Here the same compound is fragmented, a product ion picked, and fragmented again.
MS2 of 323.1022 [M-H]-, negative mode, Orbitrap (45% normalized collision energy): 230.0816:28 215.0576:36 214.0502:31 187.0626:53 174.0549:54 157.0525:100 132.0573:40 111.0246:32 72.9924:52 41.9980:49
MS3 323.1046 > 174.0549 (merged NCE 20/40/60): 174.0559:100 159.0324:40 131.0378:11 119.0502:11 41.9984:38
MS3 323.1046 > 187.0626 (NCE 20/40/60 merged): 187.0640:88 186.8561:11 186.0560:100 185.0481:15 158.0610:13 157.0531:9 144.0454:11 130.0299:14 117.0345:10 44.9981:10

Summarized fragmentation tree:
C18H15N2O4- -(C8H7NO2)-> C10H8NO2-
Question: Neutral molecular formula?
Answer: C18H16N2O4
Question: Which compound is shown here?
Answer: N-[3-(FURAN-2-YL)-1,2-OXAZOL-5-YL]-1-(4-METHOXYPHENYL)CYCLOPROPANE-1-CARBOXAMIDE
Question: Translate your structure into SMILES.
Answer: COc1ccc(C2(C(=O)Nc3cc(-c4ccco4)no3)CC2)cc1
